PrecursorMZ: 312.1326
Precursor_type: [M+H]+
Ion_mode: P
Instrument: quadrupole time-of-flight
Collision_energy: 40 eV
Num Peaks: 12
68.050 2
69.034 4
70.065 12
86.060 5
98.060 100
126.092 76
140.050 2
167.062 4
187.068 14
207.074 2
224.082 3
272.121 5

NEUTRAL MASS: 311.1245
PRECURSOR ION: C15H17F3N3O+
FRAGMENTS: 272.121 C15H15FN3O+; 126.092 C7H12NO+; 98.060 C5H8NO+; 86.060 C4H8NO+; 70.065 C4H8N+
FORMULA: C15H16F3N3O
RDBE: 8
SMILES: N#Cc1ccc(C(F)(F)F)c(NCCCN2CCCC2=O)c1
